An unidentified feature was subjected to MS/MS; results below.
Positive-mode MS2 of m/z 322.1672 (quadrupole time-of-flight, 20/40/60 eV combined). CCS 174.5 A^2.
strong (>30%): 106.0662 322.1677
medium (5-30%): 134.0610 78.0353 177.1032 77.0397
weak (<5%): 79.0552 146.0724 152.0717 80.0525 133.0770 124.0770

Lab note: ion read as [M+H]+, so M = 322.1672 - 1.0073 = 321.1599 Da.
25 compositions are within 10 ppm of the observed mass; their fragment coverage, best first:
C15H20FN5O2 -0.6 ppm, 100%
C12H21F2N5O3 -4.1 ppm, 100%
C15H23N5OS -7.5 ppm, 100%
C18H19N5O +3.0 ppm, 98%
Equal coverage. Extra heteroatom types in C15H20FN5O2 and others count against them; C18H19N5O stands (+3.0 ppm, RDBE 12).
Candidate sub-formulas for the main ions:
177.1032 C10H13N2O+, loss of C8H7N3
146.0724 C8H8N3+, loss of C10H12N2O
134.0610 C8H8NO+, loss of C10H12N4
106.0662 C7H8N+, loss of C11H12N4O
78.0353 C5H4N+, loss of C13H16N4O
77.0397 C6H5+, loss of C12H15N5O
Solution: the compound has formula C18H19N5O and SMILES CCc1cccnc1C(=O)N1CCN(c2cc(C#N)ccn2)CC1.
